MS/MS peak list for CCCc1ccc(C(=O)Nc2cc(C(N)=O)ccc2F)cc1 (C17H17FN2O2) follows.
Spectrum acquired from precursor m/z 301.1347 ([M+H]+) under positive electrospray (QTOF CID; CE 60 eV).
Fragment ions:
+++ >30%: [91.0545]
++ 5-30%: [77.0387, 90.0466, 117.0703, 119.0864, 147.0807]
+ <5%: [65.0390, 79.0542, 103.0547, 104.0619, 105.0443, 115.0545]
CCS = 180.2
